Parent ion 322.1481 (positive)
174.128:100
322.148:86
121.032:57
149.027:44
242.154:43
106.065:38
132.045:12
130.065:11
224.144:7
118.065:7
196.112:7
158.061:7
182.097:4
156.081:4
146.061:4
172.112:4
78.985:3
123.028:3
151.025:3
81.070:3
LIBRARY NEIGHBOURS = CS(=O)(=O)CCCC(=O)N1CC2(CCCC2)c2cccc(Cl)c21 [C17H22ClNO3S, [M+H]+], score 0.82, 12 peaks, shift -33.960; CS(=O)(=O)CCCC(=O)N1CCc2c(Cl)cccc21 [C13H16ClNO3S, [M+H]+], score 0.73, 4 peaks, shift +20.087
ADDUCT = [M+H]+
NEUTRAL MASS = 321.1399
FORMULA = C17H23NO3S
SMILES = C12(CCCC1)CN(C(=O)CCCS(C)(=O)=O)c1ccccc12
INSTRUMENT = Bruker timsTOF Pro 2
COLLISION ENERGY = 20/40/60 eV combined
CCS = 175.1
